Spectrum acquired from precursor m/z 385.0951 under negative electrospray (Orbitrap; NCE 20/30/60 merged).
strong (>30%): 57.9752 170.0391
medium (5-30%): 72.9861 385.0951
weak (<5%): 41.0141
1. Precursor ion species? [M-H]-
2. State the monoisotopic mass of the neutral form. 386.1024
3. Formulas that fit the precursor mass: C16H17F3N4O2S (-0.1 ppm), C21H20ClFN2S (+1.0 ppm), C12H20ClF5N2O4 (-2.1 ppm), C14H24Cl2F4O3 (-3.8 ppm), C17H18F3N2O3P (+4.3 ppm); 84 CHNOPSFCl formulas within 5 ppm
4. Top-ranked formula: C16H17F3N4O2S
5. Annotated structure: CC(NC(=O)Nc1nnc(C2CCCO2)s1)c1cccc(C(F)(F)F)c1
